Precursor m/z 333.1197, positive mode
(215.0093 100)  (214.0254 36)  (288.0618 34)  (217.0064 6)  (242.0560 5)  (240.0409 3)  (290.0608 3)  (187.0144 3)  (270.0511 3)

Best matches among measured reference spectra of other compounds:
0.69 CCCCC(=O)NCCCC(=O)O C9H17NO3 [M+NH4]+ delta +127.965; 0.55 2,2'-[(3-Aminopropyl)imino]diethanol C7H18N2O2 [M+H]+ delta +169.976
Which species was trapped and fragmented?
[M+H]+
Candidate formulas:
C13H18F2N4O2S (+1.7 ppm), C11H22ClFN2O6 (-7.9 ppm), C12H20N4O5S (-9.1 ppm), C13H26Cl2O5 (-10.0 ppm); 76 CHNOPSFCl formulas within 10 ppm
Give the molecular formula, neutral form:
C13H18F2N4O2S
Annotate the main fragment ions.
288.0618 C11H12F2N3O2S+; 242.0560 C10H10F2N3S+; 217.0064 C10H5N2O2S+; 215.0093 C8H5F2N2OS+; 214.0254 C8H6F2N3S+
Groups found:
amide, alcohol, tertiary amine, thiophene, pyrazole
Top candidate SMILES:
OCC(CN(C)C)NC(=O)c1cc2c(C(F)F)nn(C)c2s1
Putative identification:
3-(difluoromethyl)-N-[1-(dimethylamino)-3-hydroxypropan-2-yl]-1-methyl-1H-thieno[2,3-c]pyrazole-5-carboxamide
MS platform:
Bruker timsTOF Pro 2
Which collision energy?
40 eV
CCS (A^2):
179.9
